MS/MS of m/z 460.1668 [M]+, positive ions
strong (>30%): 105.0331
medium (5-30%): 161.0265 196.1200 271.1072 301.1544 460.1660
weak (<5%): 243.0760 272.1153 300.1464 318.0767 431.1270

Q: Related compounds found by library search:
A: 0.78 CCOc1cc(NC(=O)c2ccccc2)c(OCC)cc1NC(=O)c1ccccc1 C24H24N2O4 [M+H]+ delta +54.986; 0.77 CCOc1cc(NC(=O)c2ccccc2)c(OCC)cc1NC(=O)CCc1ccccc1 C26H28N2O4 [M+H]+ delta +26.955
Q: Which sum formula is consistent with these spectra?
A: C23H28N2O6S
Q: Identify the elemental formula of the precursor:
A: C23H28N2O6S+
Q: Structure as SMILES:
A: CCOc1cc(NC(=O)c2ccccc2)c(OCC)cc1NC(=O)CC1CCS(=O)(=O)C1
Q: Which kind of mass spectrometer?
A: Orbitrap ID-X
Q: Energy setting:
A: NCE 30%
